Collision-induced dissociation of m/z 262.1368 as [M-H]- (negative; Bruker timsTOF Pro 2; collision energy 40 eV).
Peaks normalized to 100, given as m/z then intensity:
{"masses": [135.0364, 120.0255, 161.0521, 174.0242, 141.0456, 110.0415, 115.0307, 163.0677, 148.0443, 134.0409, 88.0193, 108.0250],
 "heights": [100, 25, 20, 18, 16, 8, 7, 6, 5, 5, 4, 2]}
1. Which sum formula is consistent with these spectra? C14H18FN3O
2. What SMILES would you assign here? CC(Nc1ccc(F)cc1C#N)C(=O)NC(C)(C)C
